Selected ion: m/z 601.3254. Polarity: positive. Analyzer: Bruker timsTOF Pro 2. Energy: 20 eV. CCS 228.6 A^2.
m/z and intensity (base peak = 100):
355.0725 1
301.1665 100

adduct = [2M+H]+
neutral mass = 300.1586
formula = C16H20N4O2
fragments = 301.1665 C16H21N4O2+
